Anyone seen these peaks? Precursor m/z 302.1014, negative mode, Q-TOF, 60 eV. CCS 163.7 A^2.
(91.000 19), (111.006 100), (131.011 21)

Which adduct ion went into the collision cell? [M-H]-. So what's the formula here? C14H16F3NO3. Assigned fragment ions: 131.011 C6H2F3-, 111.006 C6HF2-. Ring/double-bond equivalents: 6. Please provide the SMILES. O=C(NCC1(CCO)CCOC1)c1cc(F)c(F)c(F)c1.
